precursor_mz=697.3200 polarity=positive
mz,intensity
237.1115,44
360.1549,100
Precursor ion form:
[2M+Na]+
Give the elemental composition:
C17H19N7O
Elucidated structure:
Cn1ccc(NC(=O)N2CCCC2c2nc(-c3ccccc3)n[nH]2)n1
Instrument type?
Bruker timsTOF Pro 2
Energy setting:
20/40/60 eV combined
Collision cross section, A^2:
254.1
